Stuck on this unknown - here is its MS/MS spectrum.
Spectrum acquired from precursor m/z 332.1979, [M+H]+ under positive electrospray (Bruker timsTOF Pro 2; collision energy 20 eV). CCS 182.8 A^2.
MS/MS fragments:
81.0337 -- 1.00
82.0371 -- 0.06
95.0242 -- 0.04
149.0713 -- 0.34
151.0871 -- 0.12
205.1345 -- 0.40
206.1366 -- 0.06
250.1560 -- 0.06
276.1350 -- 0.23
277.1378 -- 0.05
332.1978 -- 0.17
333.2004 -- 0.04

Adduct [M+H]+ -> M = 332.1979 - 1.0073 = 331.1906 Da
With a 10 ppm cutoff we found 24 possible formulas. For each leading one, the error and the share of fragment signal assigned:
C11H25N9OS +1.0 ppm, 75%
C18H25N3O3 +3.1 ppm, 91%
C12H26N7O2P +6.2 ppm, 84%
C13H23F2N7O -7.8 ppm, 79%
In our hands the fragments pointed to C18H25N3O3: +3.1 ppm, RDBE 8.
What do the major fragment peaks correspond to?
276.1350 C14H18N3O3+, loss of butene (C4H8)
250.1560 C13H20N3O2+, loss of C5H6O
205.1345 C12H17N2O+, loss of C6H9NO2
151.0871 C8H11N2O+, loss of C10H15NO2
149.0713 C8H9N2O+, loss of C10H17NO2
95.0242 C4H3N2O+, loss of C14H23NO2
81.0337 C5H5O+, loss of C13H21N3O2
The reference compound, CC(C)(C)n1cc(C(=O)N(Cc2ccco2)CC2CCCO2)cn1, has the formula C18H25N3O3.
